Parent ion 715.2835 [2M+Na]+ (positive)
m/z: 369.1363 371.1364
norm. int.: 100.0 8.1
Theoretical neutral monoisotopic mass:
346.1463
Molecular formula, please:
C17H22N4O2S
MS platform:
Bruker timsTOF Pro 2
Collision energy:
60 eV
CCS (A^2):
253.1
